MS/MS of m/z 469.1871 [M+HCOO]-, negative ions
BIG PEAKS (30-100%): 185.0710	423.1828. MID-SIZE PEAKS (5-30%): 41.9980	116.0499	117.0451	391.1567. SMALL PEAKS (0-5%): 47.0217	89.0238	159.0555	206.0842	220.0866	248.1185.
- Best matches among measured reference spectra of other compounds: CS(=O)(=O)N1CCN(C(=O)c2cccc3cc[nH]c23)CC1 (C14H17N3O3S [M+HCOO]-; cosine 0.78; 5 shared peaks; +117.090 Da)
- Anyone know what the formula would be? C26H24N4O2
- Key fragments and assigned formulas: 185.0710 C11H9N2O-; 116.0499 C8H6N-; 41.9980 CNO-
- Compound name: N-[1H-benzimidazol-2-yl(phenyl)methyl]-1-(2-methoxyethyl)-1H-indole-2-carboxamide
- Structure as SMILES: COCCn1c(C(=O)NC(c2ccccc2)c2nc3ccccc3[nH]2)cc2ccccc21
- MS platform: Orbitrap ID-X
- CE: NCE 15/20/60 merged
